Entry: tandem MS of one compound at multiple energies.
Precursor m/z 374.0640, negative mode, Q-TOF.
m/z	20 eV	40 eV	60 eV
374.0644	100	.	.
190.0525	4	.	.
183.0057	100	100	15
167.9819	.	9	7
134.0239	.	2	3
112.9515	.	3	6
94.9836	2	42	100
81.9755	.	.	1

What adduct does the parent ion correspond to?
[M-H]-
What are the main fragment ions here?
183.0057 C7H7N2S2-
Determine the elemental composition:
C17H17N3O3S2
Compound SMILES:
CN(C)c1nc2sc(C(=O)Nc3ccc4c(c3)OCCCO4)cc2s1
Assigned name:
N-(3,4-dihydro-2H-1,5-benzodioxepin-7-yl)-2-(dimethylamino)thieno[2,3-d][1,3]thiazole-5-carboxamide
